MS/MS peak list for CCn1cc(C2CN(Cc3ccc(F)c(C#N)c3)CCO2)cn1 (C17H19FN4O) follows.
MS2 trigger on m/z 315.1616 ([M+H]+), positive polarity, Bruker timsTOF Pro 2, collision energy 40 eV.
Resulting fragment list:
107.030 73 C7H4F+
123.092 22
134.041 999 C8H5FN+
150.103 85
